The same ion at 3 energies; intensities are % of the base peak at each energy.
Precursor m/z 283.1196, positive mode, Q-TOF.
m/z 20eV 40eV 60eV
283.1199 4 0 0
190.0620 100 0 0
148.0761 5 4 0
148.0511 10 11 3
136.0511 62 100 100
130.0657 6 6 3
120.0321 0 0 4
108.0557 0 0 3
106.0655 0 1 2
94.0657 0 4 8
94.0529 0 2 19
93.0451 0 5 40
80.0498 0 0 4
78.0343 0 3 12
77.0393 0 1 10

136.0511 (C6H6N3O+) becomes the base peak at high energy, while 190.0620 (C9H8N3O2+) holds that role at low energy.
1. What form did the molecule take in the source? [M+H]+
2. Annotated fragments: 190.0620 C9H8N3O2+; 148.0511 C7H6N3O+; 136.0511 C6H6N3O+; 77.0393 C6H5+
3. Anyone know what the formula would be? C15H14N4O2
4. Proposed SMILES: c12ccccn1c(=O)n(CCC(=O)Nc1ccccc1)n2
5. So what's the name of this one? 3-{3-oxo-2H,3H-[1,2,4]triazolo[4,3-a]pyridin-2-yl}-N-phenylpropanamide
